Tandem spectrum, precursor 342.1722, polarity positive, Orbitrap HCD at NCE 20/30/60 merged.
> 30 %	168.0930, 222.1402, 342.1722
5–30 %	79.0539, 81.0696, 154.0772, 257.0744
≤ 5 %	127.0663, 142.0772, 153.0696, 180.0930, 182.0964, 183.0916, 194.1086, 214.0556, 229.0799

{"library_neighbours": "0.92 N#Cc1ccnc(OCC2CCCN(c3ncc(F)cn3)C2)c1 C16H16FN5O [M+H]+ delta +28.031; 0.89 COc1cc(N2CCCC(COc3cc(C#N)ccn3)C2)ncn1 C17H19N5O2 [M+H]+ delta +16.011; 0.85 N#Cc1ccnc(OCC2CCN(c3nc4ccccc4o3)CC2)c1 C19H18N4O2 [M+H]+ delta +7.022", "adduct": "[M+H]+", "candidate_formulas": "C11H28N5O3PS (-0.4 ppm), C18H20FN5O (-0.8 ppm), C17H27NO4S (-3.4 ppm), C14H29Cl2N3O2 (+3.6 ppm), C15H26F3NO2S (+3.8 ppm); 19 CHNOPSFCl formulas within 5 ppm", "formula": "C18H20FN5O", "fragments": "222.1402 C12H17FN3+, 194.1086 C10H13FN3+, 168.0930 C8H11FN3+, 154.0772 C7H9FN3+, 142.0772 C6H9FN3+, 127.0663 C6H8FN2+, 81.0696 C6H9+, 79.0539 C6H7+", "smiles": "CCc1ncnc(N2CCCC(COc3cc(C#N)ccn3)C2)c1F"}
